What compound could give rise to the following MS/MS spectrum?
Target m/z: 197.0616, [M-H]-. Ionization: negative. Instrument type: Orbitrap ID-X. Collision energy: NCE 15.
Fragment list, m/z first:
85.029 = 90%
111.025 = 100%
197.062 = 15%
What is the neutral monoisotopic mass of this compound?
198.0692
Which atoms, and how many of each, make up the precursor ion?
C10H10FO3-
Which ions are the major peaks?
111.025 C6H4FO-; 85.029 C4H5O2-
Fragment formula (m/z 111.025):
C6H4FO-
Top-ranked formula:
C10H11FO3
Tentative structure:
CC(C)(Oc1ccc(F)cc1)C(=O)O
